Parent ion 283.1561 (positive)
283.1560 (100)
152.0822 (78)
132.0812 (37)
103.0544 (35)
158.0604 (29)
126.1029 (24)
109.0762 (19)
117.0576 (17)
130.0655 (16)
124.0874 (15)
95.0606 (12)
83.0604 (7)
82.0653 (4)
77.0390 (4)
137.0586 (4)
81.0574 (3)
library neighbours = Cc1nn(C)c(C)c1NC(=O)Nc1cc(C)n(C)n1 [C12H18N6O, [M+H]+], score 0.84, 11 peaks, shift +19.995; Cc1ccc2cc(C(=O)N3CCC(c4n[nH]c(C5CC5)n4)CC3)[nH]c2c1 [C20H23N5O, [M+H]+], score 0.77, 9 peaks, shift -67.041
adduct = [M+H]+
neutral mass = 282.1481
formula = C16H18N4O
fragments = 158.0604 C10H8NO+; 152.0822 C7H10N3O+; 132.0812 C9H10N+; 130.0655 C9H8N+; 126.1029 C6H12N3+; 124.0874 C6H10N3+; 117.0576 C8H7N+; 109.0762 C6H9N2+
rdbe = 10
groups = amide; benzene ring; indole; pyrazole
smiles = Cc1ccc2[nH]c(C(=O)Nc3c(C)nn(C)c3C)cc2c1
name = 5-methyl-N-(1,3,5-trimethyl-1H-pyrazol-4-yl)-1H-indole-2-carboxamide
instrument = Bruker timsTOF Pro 2
collision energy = stepped 20/40/60 eV
ccs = 177.7
